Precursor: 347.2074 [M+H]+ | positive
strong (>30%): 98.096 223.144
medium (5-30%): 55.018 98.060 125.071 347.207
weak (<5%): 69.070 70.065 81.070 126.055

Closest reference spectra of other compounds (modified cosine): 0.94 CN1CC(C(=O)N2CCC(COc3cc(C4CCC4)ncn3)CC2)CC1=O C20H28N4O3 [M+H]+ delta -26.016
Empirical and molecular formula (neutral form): C18H26N4O3
Top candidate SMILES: n1cnc(OCC2CCN(C(=O)C3CCC(=O)NC3)CC2)c(C)c1C
Which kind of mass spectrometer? Orbitrap ID-X, MSn scans merged into one pseudo-MS2
Which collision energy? NCE 20/30/40/60 merged
